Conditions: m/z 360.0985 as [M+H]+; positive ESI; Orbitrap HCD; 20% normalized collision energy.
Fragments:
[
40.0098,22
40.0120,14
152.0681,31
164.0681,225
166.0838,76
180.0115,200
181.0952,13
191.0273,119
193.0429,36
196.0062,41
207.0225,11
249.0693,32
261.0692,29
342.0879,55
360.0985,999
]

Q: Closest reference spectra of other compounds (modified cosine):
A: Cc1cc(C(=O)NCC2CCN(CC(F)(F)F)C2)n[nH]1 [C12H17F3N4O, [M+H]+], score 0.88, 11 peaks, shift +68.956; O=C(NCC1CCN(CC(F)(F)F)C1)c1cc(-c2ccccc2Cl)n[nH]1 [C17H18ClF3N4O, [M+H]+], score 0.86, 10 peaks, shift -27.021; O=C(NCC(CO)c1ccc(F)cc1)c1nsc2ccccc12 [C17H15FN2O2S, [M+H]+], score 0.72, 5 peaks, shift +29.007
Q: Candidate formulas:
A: C15H16F3N3O2S (-0.9 ppm), C11H20Cl2FN5O3 (-4.2 ppm), C14H14N7O3P (+4.6 ppm); 56 CHNOPSFCl formulas within 5 ppm
Q: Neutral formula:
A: C15H16F3N3O2S
Q: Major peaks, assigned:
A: 342.0879 C15H15F3N3OS+, 249.0693 C12H13N2O2S+, 193.0429 C9H9N2OS+, 191.0273 C9H7N2OS+, 180.0115 C8H6NO2S+, 166.0838 C7H11F3N+, 164.0681 C7H9F3N+, 152.0681 C6H9F3N+
Q: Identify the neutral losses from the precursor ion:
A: H2O (water) to 342.0879
Q: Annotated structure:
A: O=C(NCC1CCN(CC(F)(F)F)C1)c1csc(-c2ccoc2)n1
